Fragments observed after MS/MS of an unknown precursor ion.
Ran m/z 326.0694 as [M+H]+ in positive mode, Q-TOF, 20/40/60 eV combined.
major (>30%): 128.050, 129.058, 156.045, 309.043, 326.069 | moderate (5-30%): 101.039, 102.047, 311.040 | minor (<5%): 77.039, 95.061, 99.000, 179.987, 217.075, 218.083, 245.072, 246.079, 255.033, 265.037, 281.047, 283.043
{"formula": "C17H12ClN3O2", "groups": "amide, benzene ring, pyridine, aryl chloride", "smiles": "NC(=O)c1cc(NC(=O)c2cccc3ncccc23)ccc1Cl"}
